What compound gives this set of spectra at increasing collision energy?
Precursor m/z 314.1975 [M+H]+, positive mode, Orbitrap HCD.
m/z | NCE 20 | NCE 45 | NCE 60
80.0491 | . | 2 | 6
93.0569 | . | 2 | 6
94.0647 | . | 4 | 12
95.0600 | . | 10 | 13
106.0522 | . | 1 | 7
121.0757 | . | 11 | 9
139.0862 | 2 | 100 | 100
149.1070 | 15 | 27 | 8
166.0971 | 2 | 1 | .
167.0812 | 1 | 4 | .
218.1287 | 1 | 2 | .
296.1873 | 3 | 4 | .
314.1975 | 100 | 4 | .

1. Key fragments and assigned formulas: 149.1070 C9H13N2+; 121.0757 C7H9N2+; 95.0600 C5H7N2+; 94.0647 C6H8N+
2. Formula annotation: C17H23N5O
3. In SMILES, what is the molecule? C(=O)(c1cc(N(C)C)ccn1)N1CCCCC1c1ccnn1C
